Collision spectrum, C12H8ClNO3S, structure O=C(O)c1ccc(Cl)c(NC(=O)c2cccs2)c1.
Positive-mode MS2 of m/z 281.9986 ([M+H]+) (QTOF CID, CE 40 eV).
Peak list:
|mz|Intensity|ion|
|-----|-----|-----|
|110.990|999|C5H3OS+|
|200.017|245|C11H6NOS+|
|228.012|119|C12H6NO2S+|
|172.022|59|C10H6NS+|
|170.001|53|C7H5ClNO2+|
|91.018|49|C6H3O+|
CCS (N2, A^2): 159.3
